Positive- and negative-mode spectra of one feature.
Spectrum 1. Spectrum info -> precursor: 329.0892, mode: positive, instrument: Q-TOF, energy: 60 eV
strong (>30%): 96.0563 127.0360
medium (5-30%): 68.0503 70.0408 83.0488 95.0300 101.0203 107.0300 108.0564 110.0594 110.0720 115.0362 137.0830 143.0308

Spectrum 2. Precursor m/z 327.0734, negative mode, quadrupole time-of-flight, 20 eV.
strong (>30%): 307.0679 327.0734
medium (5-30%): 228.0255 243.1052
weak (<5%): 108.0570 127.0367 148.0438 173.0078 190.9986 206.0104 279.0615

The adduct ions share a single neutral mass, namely 328.0819 from 329.0892 as [M+H]+, 328.0807 from 327.0734 as [M-H]-.
FORMULA	C13H14F2N4O2S
FRAGMENTS	from the [M+H]+ precursor, 127.0360 C7H5F2+, 115.0362 C6H5F2+, 70.0408 C2H4N3+, 68.0503 C4H6N+
SMILES	Cc1cc(S(=O)(=O)N2CCC(c3nnc[nH]3)C2)c(F)cc1F
NAME	3-[1-(2,4-difluoro-5-methylbenzenesulfonyl)pyrrolidin-3-yl]-4H-1,2,4-triazole
